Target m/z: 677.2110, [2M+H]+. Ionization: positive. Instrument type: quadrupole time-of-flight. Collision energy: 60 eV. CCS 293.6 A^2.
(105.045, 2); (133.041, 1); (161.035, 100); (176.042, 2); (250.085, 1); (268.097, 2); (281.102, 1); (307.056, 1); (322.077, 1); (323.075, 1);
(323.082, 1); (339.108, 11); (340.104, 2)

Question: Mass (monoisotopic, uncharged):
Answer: 338.1015
Question: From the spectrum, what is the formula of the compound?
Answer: C17H14N4O4
Question: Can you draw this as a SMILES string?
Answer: n1oc(-c2cccc3[nH]c(=O)[nH]c23)nc1-c1ccc(OC)c(OC)c1
